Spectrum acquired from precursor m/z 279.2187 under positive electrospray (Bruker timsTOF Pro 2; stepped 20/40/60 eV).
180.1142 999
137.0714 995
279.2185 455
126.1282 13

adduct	[M+H]+
candidate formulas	C12H27FN4O2 (-1.4 ppm), C15H26N4O (+2.7 ppm), C14H30O5 (+7.5 ppm), C8H23FN10 (+8.3 ppm), C12H30N4OS (-9.4 ppm); 7 CHNOPSFCl formulas within 10 ppm
formula	C15H26N4O
smiles	Cc1nn(C)c(C)c1C(=O)NCCN1CCCCC1C
